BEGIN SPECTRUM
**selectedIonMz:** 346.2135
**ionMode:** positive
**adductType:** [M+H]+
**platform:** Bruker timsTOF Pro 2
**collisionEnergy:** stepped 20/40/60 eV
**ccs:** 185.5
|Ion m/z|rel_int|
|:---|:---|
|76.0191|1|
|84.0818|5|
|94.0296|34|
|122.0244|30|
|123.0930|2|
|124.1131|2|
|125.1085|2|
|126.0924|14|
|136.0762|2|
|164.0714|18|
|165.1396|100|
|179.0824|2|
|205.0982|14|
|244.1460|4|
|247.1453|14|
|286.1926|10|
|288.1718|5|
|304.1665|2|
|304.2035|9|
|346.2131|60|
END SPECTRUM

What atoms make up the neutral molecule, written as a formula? C19H27N3O3
Q: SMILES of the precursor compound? CC(=O)N(CC1CCCN1C(=O)c1cncc(OC(C)C)c1)C1CC1
